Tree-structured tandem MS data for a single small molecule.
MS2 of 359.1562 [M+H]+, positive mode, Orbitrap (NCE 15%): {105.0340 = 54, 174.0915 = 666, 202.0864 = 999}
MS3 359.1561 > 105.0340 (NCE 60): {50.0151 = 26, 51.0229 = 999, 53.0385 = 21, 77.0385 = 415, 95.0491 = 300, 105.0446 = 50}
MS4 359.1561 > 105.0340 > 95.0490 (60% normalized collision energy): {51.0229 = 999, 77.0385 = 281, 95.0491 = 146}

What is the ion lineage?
C20H21F2N2O2+ -(C13H16F2N2O)-> C7H5O+
Formula	C20H20F2N2O2
Name	1-benzoyl-N-[2-(2,6-difluorophenyl)ethyl]pyrrolidine-2-carboxamide
Smiles	O=C(NCCc1c(F)cccc1F)C1CCCN1C(=O)c1ccccc1
